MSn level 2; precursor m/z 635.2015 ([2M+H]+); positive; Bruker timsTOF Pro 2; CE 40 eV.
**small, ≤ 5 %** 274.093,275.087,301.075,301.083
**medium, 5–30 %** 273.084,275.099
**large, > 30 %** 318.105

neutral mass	317.0976
precursor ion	C32H27F4N6O4+
fragments	318.105 C16H14F2N3O2+; 275.099 C15H13F2N2O+
formula	C16H13F2N3O2
rdbe	11
groups	amide, urea, benzene ring, aryl fluoride
smiles	NC(=O)N1CCc2cc(NC(=O)c3c(F)cccc3F)ccc21
